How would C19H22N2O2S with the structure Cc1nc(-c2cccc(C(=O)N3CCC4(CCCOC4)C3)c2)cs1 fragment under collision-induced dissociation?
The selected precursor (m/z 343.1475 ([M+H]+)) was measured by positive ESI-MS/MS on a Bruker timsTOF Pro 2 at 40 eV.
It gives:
strong (>30%): 174.038 202.033
medium (5-30%): 204.031 343.148
